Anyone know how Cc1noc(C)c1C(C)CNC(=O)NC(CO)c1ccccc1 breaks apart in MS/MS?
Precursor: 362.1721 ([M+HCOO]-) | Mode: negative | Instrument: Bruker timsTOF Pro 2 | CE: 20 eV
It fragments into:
>30%: 286.156 [C16H20N3O2-],298.156 [C17H20N3O2-]
5-30%: 118.067 [C8H8N-],316.167 [C17H22N3O3-],195.114 [C10H15N2O2-],179.082 [C9H11N2O2-],149.072 [C8H9N2O-]
<5%: 362.173
Collision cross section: 187.8
